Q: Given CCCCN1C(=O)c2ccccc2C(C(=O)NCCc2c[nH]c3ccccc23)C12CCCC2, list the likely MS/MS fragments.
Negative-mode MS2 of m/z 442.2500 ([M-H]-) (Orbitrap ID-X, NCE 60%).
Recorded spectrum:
41.998  645 "CNO-", 68.050  58 "C4H6N-", 157.102  148 "C12H13-", 160.040  819 "C9H6NO2-",
181.065  75 "C13H9O-", 183.081  999 "C13H11O-", 256.170  428 "C17H22NO-"
